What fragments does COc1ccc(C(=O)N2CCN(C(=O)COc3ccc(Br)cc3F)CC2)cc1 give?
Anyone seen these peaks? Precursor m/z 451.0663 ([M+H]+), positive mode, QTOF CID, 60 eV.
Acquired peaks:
77.038, 25 "C6H5+"; 79.054, 3 "C6H7+"; 92.026, 9 "C6H4O+"; 107.049, 21 "C7H7O+"; 135.044, 100 "C8H7O2+"
CCS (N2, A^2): 198.3
